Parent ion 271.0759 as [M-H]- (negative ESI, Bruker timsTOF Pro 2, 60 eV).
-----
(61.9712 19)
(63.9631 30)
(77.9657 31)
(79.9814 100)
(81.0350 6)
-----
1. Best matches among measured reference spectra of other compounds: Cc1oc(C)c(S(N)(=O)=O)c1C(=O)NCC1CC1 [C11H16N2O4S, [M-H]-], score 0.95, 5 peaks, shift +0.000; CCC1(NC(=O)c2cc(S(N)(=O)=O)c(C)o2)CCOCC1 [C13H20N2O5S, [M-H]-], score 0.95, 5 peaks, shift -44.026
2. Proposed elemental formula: C11H16N2O4S
3. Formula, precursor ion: C11H15N2O4S-
4. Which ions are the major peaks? 79.9814 H2NO2S-; 77.9657 NO2S-; 63.9631 O2S-
5. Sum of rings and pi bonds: 5
6. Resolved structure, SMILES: Cc1oc(C(=O)NC2CCCC2)cc1S(N)(=O)=O
